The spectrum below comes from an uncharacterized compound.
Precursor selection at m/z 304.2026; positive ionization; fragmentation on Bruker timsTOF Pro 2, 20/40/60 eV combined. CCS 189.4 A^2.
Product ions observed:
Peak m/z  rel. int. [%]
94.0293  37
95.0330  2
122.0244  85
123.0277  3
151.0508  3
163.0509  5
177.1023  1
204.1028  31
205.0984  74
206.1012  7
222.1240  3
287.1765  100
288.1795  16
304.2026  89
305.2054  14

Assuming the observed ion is [M+H]+, M is 304.2026 - 1.0073 = 303.1953 Da.
Even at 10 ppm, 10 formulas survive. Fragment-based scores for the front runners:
C10H25N9S -0.1 ppm, 19%
C17H25N3O2 +2.1 ppm, 88%
C12H26ClN7 +5.0 ppm, 37%
Formula C17H25N3O2 matches the most product ion signal (+2.1 ppm, 7 rings plus double bonds).
Fragment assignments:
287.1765 C17H23N2O2+, loss of ammonia (H3N)
205.0984 C11H13N2O2+, loss of C6H13N
204.1028 C12H14NO2+, loss of C5H12N2
122.0244 C6H4NO2+, loss of C11H22N2
94.0293 C5H4NO+, loss of C12H22N2O
Product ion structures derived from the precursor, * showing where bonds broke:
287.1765 *C1CCCN(C(=O)c2ccnc(OC3CCCCC3)c2)C1
205.0984 *Oc1cc(C(=O)N2CCCC(*)C2)ccn1
204.1028 *C(=O)c1ccnc(OC2CCCCC2)c1
122.0244 *Oc1cc(C(*)=O)ccn1
Which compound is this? (3R)-1-[2-(cyclohexyloxy)pyridine-4-carbonyl]piperidin-3-amine, C17H25N3O2, SMILES NC1CCCN(C(=O)c2ccnc(OC3CCCCC3)c2)C1.
